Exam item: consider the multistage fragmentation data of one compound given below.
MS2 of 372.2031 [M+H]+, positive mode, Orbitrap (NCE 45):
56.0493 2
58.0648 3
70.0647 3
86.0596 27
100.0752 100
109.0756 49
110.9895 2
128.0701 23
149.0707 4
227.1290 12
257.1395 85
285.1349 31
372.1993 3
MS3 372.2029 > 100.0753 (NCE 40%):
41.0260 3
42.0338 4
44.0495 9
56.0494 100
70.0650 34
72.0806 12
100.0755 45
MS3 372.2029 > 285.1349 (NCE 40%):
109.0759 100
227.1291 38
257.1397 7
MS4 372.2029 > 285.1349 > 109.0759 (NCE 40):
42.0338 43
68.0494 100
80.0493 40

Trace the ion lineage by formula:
C19H26N5O3+ -(C14H16N4O2)-> C5H10NO+
C19H26N5O3+ -(C4H9NO)-> C15H17N4O2+
Deduce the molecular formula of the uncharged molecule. C19H25N5O3
Connectivity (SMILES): Cc1cc(C)n(-c2nc3c(c(=O)n2CC(=O)N2CCOCC2)CCCC3)n1
